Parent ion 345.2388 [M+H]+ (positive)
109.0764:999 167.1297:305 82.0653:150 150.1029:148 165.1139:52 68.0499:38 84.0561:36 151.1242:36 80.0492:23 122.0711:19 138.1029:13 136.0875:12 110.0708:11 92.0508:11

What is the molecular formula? C18H28N6O. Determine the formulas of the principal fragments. 167.1297 C8H15N4+; 165.1139 C8H13N4+; 150.1029 C8H12N3+; 109.0764 C6H9N2+; 82.0653 C5H8N+. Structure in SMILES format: Cc1nn(C(C)C)c(C)c1CC(=O)N1CCC(c2nncn2C)CC1. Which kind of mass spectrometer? Bruker timsTOF Pro 2. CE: 60 eV. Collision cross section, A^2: 179.3.
